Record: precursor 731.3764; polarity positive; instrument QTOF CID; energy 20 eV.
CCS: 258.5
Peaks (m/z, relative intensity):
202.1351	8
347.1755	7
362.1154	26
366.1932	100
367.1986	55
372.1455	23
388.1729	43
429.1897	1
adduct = [2M+H]+
formula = C20H23N5O2
name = 4-(1H-indazol-1-yl)-N-(4,5,6,7-tetrahydro-1,2-benzoxazol-3-yl)piperidine-1-carboxamide
smiles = O=C(Nc1noc2c1CCCC2)N1CCC(n2ncc3ccccc32)CC1
